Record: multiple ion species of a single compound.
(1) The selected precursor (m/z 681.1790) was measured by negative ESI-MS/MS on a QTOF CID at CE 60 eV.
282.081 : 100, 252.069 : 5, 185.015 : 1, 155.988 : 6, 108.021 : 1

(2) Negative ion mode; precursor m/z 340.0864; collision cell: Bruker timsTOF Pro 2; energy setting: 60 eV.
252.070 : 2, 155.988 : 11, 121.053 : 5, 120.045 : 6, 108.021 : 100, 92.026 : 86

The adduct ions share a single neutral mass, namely 341.0931 from 681.1790 as [2M-H]-; 341.0937 from 340.0864 as [M-H]-.
{"formula": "C15H19NO6S", "fragments": "from the [2M-H]- precursor, 282.081 C13H16NO4S-; 252.069 C12H14NO3S-; 155.988 C6H4O3S-", "smiles": "CN(CC1=CCCOC1)S(=O)(=O)c1ccc(OCC(=O)O)cc1"}
